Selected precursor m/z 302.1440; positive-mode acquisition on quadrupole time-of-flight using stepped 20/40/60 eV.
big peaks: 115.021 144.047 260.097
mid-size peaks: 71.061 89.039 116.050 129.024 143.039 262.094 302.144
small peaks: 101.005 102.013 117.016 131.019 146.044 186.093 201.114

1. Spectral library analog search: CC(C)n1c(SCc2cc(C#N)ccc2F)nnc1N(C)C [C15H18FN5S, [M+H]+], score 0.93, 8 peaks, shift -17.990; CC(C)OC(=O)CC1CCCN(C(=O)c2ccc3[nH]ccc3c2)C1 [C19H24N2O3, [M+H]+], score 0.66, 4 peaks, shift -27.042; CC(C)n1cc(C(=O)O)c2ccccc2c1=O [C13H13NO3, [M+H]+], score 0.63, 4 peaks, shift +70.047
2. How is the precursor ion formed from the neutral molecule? [M+H]+
3. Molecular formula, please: C15H19N5S
4. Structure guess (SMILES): CC(C)n1c(SCc2ccccc2C#N)nnc1N(C)C
